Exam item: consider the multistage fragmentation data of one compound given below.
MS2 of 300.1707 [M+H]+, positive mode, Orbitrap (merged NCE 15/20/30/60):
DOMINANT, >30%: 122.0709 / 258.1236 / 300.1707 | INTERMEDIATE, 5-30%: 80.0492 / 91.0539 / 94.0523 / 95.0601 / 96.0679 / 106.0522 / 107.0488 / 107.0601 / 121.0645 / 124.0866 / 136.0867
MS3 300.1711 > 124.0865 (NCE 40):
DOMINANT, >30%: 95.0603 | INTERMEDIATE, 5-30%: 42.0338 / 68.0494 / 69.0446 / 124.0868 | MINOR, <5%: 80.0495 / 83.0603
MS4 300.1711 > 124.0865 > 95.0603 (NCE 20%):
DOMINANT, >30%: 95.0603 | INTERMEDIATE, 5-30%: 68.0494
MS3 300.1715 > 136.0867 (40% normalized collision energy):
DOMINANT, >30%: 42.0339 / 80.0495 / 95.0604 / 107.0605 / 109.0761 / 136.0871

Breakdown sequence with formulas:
C17H22N3O2+ -(C11H12O2)-> C6H10N3+ -(CH3N)-> C5H7N2+
C17H22N3O2+ -(C10H12O2)-> C7H10N3+
Assigned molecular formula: C17H21N3O2. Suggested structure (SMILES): CC(C)c1ccccc1OCC(=O)N1CCc2[nH]ncc2C1.
